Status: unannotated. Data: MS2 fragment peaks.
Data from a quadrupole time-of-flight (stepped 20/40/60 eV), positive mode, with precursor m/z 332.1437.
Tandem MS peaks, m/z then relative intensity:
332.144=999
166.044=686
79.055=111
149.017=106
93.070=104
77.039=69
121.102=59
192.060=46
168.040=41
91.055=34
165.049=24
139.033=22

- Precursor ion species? [M+H]+
- Exact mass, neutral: 331.1354
- What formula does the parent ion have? C17H22N3O2S+
- Interpreted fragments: 166.044 C7H8N3S+; 149.017 C7H5N2S+; 79.055 C6H7+
- Peak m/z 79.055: C6H7+
- Loss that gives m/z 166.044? C10H14O2
- Top-ranked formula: C17H21N3O2S
- Hydrogen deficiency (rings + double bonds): 9
- Groups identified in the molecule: carboxylic acid, aniline nitrogen, thiophene, pyrimidine
- Tentative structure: Cc1csc2ncnc(NC3CC4(CCC(C(=O)O)CC4)C3)c12
